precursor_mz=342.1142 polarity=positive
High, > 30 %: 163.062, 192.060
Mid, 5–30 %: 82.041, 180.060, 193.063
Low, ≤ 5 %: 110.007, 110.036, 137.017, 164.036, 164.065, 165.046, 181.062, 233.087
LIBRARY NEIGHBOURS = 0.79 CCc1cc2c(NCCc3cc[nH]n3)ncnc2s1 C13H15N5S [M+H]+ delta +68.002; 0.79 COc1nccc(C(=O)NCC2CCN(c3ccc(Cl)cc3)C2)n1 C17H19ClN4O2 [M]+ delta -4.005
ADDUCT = [M+H]+
FORMULA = C15H15N7OS
SMILES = CCc1nc(NCCc2nnc3c(=O)[nH]ccn23)c2ccsc2n1
NAME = 3-[2-({2-ethylthieno[2,3-d]pyrimidin-4-yl}amino)ethyl]-7H,8H-[1,2,4]triazolo[4,3-a]pyrazin-8-one
INSTRUMENT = Bruker timsTOF Pro 2
COLLISION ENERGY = 40 eV
CCS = 185.3
